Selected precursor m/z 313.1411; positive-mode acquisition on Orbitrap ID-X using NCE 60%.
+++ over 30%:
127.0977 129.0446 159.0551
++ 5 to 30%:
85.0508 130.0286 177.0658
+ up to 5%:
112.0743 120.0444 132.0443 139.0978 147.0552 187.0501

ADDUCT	[M+H]+
NEUTRAL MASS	312.1335
PRECURSOR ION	C15H17N6O2+
FRAGMENTS	159.0551 C9H7N2O+; 130.0286 C8H4NO+; 129.0446 C8H5N2+; 127.0977 C5H11N4+; 85.0508 C2H5N4+
FORMULA	C15H16N6O2
RDBE	11
GROUPS	amide; benzene ring; pyrimidine
SMILES	CC(C)c1nc(NC(=O)Cn2cnc3ccccc3c2=O)n[nH]1
